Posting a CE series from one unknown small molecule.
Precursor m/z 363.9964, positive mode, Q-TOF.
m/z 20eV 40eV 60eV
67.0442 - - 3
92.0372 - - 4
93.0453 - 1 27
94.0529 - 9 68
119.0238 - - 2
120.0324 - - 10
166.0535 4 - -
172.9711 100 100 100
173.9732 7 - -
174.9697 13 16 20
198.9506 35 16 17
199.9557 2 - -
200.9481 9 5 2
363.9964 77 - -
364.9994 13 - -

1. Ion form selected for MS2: [M+H]+
2. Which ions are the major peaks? 198.9506 C6H4BrN2O+; 172.9711 C5H6BrN2+; 120.0324 C6H4N2O+; 94.0529 C5H6N2+; 93.0453 C5H5N2+
3. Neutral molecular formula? C11H14BrN3O4S
4. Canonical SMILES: COC1CS(=O)(=O)CC1NC(=O)Nc1ccncc1Br
